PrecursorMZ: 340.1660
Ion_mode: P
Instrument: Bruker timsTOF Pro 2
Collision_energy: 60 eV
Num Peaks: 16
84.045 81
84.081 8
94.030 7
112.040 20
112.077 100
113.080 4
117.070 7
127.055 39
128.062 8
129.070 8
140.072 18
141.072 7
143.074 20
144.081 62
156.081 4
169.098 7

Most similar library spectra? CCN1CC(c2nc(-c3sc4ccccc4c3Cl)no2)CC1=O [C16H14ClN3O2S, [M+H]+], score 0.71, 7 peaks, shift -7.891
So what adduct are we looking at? [M+H]+
Composition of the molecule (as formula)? C19H21N3O3
Structure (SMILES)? CCN1CC(C(=O)NCC(=O)Nc2cccc3ccccc23)CC1=O
